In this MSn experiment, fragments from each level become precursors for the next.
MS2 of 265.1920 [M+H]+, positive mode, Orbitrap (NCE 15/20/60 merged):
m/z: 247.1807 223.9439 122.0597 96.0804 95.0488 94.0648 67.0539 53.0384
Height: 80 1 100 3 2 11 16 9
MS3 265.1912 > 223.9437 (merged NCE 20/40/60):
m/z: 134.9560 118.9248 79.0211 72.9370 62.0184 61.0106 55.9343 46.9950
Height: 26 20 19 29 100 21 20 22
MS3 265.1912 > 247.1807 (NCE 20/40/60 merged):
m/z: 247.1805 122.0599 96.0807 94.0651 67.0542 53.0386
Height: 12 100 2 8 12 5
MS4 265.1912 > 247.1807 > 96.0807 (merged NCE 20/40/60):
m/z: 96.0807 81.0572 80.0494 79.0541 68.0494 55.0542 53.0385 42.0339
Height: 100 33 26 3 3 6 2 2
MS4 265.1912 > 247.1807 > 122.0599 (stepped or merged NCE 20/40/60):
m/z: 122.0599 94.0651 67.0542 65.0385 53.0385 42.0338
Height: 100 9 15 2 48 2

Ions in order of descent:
C15H25N2O2+ -(H2O)-> C15H23N2O+ -(C9H13NO)-> C6H10N+
C15H25N2O2+ -(H2O)-> C15H23N2O+ -(C8H15N)-> C7H8NO+
Formula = C15H24N2O2
Smiles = Cc1ccc(C(=O)NCC2(O)CCCCCC2)n1C
